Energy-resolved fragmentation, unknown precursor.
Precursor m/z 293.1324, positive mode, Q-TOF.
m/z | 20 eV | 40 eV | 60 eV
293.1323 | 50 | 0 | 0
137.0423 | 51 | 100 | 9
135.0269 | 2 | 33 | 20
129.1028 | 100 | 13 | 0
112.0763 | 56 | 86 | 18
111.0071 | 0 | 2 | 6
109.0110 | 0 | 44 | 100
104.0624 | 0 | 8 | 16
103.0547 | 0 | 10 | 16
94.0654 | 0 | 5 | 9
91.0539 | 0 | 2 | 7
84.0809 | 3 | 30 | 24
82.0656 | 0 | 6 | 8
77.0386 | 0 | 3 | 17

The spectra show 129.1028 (C6H13N2O+) as the strongest signal at low energy, with 109.0110 (C6H5S+) taking its place at high energy.
ADDUCT: [M+H]+
FRAGMENTS: 137.0423 C8H9S+, 135.0269 C8H7S+, 129.1028 C6H13N2O+, 112.0763 C6H10NO+, 109.0110 C6H5S+, 84.0809 C5H10N+, 77.0386 C6H5+
FORMULA: C15H20N2O2S
SMILES: CC(Sc1ccccc1)C(=O)N1CCC(C(N)=O)CC1
